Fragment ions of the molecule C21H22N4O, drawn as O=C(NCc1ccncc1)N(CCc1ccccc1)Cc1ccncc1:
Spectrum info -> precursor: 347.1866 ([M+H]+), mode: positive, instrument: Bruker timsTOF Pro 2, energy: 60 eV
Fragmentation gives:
dominant (over 30%): [93.0583 [C6H7N+], 119.0616 [C7H7N2+], 120.0690 [C7H8N2+], 135.0560 [C7H7N2O+]]
intermediate (5 to 30%): [79.0429 [C5H5N+], 79.0555 [C6H7+], 80.0503 [C5H6N+], 92.0506 [C6H6N+], 105.0708 [C8H9+], 107.0611 [C6H7N2+]]
minor (up to 5%): [77.0398 [C6H5+], 103.0556 [C8H7+], 109.0773 [C6H9N2+], 182.0963, 183.1050, 211.1235 [C14H15N2+]]
Collision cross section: 183.2
